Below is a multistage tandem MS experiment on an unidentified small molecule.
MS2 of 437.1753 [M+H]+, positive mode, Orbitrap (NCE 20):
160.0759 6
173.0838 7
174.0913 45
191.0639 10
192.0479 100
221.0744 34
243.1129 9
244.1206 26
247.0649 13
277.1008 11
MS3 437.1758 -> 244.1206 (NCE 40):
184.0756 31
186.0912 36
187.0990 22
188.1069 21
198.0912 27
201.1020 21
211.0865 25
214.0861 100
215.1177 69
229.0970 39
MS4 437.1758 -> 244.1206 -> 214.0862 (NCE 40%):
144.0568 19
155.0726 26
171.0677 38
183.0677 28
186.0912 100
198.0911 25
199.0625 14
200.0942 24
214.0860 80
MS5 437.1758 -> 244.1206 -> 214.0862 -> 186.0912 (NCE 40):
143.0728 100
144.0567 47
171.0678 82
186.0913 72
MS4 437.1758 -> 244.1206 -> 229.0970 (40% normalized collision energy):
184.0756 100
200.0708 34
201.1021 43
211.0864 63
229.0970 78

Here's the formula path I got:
C22H25N6O2S+ -(C8H9N4S)-> C14H16N2O2+ -(CH4N)-> C13H12NO2+ -(CO)-> C12H12NO+
C22H25N6O2S+ -(C8H9N4S)-> C14H16N2O2+ -(CH3)-> C13H13N2O2+
Formula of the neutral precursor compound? C22H24N6O2S. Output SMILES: COc1ccc2c(CCNC(=O)C(C)Sc3nnnn3-c3cccc(C)c3)c[nH]c2c1.
